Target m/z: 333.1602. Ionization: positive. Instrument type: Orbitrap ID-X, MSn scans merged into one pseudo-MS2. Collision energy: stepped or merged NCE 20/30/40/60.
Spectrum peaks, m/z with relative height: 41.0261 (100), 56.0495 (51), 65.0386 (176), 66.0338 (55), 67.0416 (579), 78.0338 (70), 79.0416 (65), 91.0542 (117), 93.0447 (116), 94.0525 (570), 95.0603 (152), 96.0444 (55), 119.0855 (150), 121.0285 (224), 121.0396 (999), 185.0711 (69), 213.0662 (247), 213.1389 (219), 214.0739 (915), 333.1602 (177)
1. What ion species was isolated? [M+H]+
2. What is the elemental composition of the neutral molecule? C21H20N2O2
3. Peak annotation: 214.0739 C12H10N2O2+; 213.0662 C12H9N2O2+; 121.0396 C6H5N2O+; 121.0285 C7H5O2+; 94.0525 C5H6N2+
4. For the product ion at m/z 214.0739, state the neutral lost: C9H11
5. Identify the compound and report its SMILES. c1(NC(=O)c2ccccc2OCc2ccccc2CC)cccnc1
6. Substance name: Ly93
